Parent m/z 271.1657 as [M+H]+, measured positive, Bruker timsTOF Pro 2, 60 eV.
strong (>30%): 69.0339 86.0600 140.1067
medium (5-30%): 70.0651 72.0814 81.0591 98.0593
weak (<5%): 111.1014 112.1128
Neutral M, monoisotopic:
270.1580
What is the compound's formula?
C13H22N2O4
Exercise: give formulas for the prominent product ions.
140.1067 C8H14NO+, 112.1128 C7H14N+, 98.0593 C5H8NO+, 86.0600 C4H8NO+, 81.0591 C5H7N+, 72.0814 C4H10N+, 70.0651 C4H8N+, 69.0339 C4H5O+
Record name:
3-[N,3-dimethyl-2-(2-oxopyrrolidin-1-yl)butanamido]propanoic acid
Report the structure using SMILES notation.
CC(C)C(C(=O)N(C)CCC(=O)O)N1CCCC1=O
